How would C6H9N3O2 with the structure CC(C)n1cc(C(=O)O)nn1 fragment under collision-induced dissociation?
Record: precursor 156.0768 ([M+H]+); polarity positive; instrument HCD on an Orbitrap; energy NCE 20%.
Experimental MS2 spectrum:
- MAJOR [over 30%]: 68.997; 114.030 [C3H4N3O2+]; 156.077 [C6H10N3O2+]
- MODERATE [5 to 30%]: 43.018; 43.054 [C3H7+]; 70.065; 96.019 [C3H2N3O+]
- MINOR [up to 5%]: 44.013
